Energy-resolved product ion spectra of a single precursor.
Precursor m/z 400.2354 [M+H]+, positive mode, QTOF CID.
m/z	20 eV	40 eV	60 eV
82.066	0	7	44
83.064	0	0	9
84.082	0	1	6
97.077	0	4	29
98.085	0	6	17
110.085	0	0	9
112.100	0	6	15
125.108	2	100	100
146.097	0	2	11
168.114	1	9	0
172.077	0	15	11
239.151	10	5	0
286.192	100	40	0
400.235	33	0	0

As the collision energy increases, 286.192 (C17H24N3O+) gives way to 125.108 (C7H13N2+) as the dominant ion.
Which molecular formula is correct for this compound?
C21H29N5O3
Translate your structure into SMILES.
COCc1noc(C(C)N2CCN(CC(=O)N3CCCc4ccccc43)CC2)n1
